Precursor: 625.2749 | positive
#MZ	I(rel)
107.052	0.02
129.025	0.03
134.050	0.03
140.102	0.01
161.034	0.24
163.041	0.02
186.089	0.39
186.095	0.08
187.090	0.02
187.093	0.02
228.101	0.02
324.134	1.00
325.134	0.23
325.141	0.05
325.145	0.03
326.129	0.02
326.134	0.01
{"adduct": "[2M+Na]+", "neutral_mass": "301.1426", "formula": "C16H19N3O3", "precursor_ion": "C32H38N6NaO6+", "smiles": "Cc1nc(NC(=O)N(Cc2cccc(O)c2)C2CC2)oc1C", "instrument": "Bruker timsTOF Pro 2", "collision_energy": "60 eV", "ccs": "244.5"}
